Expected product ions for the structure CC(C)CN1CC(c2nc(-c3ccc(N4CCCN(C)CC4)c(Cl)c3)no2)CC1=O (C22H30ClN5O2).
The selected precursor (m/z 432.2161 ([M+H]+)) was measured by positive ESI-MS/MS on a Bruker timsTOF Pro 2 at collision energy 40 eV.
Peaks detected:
High, over 30%: 361.1438, 375.1598, 432.2176 | Mid, 5 to 30%: 72.0810, 194.0487, 326.1749, 347.1280, 404.1858 | Low, up to 5%: 84.0446, 86.0967, 140.1073, 168.1021, 430.2015
CCS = 219.1
